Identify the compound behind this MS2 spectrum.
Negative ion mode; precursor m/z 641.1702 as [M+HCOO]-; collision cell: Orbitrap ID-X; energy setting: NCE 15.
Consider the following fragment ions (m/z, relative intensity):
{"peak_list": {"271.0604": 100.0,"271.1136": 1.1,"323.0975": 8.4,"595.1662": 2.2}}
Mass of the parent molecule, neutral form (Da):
596.1741
Any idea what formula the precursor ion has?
C28H33O17-
Annotate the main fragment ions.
323.0975 C12H19O10-; 271.0604 C15H11O5-
Give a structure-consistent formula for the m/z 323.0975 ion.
C12H19O10-
For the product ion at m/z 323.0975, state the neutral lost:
C16H14O7
Molecular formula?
C27H32O15
Rings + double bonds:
12
Can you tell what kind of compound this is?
Organoheterocyclic compounds / Naphthopyrans
NP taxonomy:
Polyketides; Xanthones; Methyl xanthones
Which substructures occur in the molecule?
phenol; alcohol; methoxy; glycoside; benzene ring
What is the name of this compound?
Isorubrofusarin-6-O-|A-gentiobioside
Annotated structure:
COc1cc(OC2OC(COC3OC(CO)C(O)C(O)C3O)C(O)C(O)C2O)c2c(c1)cc(O)c1c(=O)cc(C)oc12
